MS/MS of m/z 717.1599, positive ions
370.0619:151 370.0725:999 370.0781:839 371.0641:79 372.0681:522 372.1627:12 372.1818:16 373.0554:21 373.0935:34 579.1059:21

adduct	[2M+Na]+
formula	C17H15ClFN3O2
instrument	Bruker timsTOF Pro 2
collision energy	20 eV
ccs	258.0
